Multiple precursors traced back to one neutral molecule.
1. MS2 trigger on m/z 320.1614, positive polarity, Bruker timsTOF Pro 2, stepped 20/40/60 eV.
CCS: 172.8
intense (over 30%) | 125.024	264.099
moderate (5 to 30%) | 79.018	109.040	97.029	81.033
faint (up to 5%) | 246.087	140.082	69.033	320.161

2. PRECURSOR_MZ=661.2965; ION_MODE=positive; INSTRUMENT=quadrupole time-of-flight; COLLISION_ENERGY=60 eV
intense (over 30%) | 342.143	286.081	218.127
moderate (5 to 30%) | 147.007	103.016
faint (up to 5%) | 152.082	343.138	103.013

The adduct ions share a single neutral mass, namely 319.1541 from 320.1614 as [M+H]+, 319.1536 from 661.2965 as [2M+Na]+.
FORMULA: C16H21N3O4
FRAGMENTS: from the [M+H]+ precursor, 264.099 C12H14N3O4+; 125.024 C6H5O3+; 109.040 C5H5N2O+; 97.029 C5H5O2+; 79.018 C5H3O+
SMILES: Cc1cc(C(=O)N(C)Cc2ccc(C(=O)O)o2)nn1C(C)(C)C
